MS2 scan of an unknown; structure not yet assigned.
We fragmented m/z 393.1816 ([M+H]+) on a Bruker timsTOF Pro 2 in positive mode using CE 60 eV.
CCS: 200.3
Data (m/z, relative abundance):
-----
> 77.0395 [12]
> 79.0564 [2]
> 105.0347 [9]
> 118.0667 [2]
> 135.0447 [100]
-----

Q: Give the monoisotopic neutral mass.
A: 392.1736
Q: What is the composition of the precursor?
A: C23H25N2O4+
Q: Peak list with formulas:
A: 135.0447 C8H7O2+; 105.0347 C7H5O+; 77.0395 C6H5+
Q: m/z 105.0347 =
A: C7H5O+
Q: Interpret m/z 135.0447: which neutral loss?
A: C15H18N2O2
Q: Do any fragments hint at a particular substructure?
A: 135.0447 = methylenedioxybenzyl or methoxybenzoyl, 105.0347 = benzoyl, 77.0395 = phenyl
Q: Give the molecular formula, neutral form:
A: C23H24N2O4
Q: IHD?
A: 13
Q: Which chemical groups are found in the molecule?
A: amide; lactam; benzene ring
Q: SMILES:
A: O=C1CCc2cc(C(=O)N(Cc3ccc4c(c3)OCO4)C3CCCC3)ccc2N1
